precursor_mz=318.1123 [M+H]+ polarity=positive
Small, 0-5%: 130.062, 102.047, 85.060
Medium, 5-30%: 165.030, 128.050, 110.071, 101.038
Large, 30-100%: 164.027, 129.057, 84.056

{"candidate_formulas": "C15H16ClN5O (+2.2 ppm), C15H15F4NO2 (+3.6 ppm), C12H22ClF2NO2S (+7.1 ppm); 55 CHNOPSFCl formulas within 10 ppm", "formula": "C15H16ClN5O", "precursor_ion": "C15H17ClN5O+", "groups": "amide; benzene ring; indole; aryl chloride", "smiles": "c1(CC(=O)NC(C)c2nncn2C)c[nH]c2cc(Cl)ccc12", "name": "2-(6-chloro-1H-indol-3-yl)-N-[1-(4-methyl-4H-1,2,4-triazol-3-yl)ethyl]acetamide", "instrument": "Bruker timsTOF Pro 2", "collision_energy": "60 eV", "ccs": "172.5"}
